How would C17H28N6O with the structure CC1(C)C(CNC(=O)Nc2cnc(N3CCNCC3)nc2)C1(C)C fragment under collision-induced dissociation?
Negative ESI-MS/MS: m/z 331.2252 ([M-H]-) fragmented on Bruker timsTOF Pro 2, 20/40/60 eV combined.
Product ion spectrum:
{108.044 (8) / 121.052 (4) / 134.060 (16) / 178.110 (76) / 331.225 (100)}
